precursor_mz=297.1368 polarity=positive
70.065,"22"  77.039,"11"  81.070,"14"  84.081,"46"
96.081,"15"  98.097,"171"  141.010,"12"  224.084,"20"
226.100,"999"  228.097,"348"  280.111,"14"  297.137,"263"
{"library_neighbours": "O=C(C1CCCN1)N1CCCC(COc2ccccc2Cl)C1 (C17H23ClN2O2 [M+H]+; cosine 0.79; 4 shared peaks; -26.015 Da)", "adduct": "[M+H]+", "formula": "C15H21ClN2O2", "precursor_ion": "C15H22ClN2O2+", "diagnostic_ions": "84.081 = tetrahydropyridinium (piperidine type)", "smiles": "CC(N)C(=O)N1CCCC(COc2ccccc2Cl)C1", "instrument": "Bruker timsTOF Pro 2", "collision_energy": "20/40/60 eV combined", "ccs": "164.6"}
